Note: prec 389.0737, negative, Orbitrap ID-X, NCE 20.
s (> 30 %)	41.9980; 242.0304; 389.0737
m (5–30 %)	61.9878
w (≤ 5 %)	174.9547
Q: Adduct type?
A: [M-H]-
Q: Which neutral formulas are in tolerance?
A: C15H17F6O3P (-2.5 ppm), C17H18N4O3S2 (-2.7 ppm), C16H17ClF6O2 (-2.9 ppm), C12H13ClF6N6 (+3.9 ppm); 99 CHNOPSFCl formulas within 5 ppm
Q: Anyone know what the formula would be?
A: C17H18N4O3S2
Q: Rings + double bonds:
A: 11
Q: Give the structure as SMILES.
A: O=S(=O)(NC1(c2nc(-c3cccnc3)no2)CCCCC1)c1cccs1
